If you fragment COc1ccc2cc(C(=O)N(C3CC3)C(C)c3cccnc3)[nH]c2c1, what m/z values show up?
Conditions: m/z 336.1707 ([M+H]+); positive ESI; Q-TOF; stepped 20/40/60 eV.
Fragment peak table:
Short (≤ 5 %):
148.0777, 144.0819, 130.0661, 172.0648, 238.1108, 120.0815, 131.0733, 117.0581
Medium (5–30 %):
163.1240, 146.0611, 146.0974, 253.1343, 80.0502, 108.0812
Tall (> 30 %):
336.1709, 174.0561, 106.0659, 119.0503
CCS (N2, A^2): 189.9
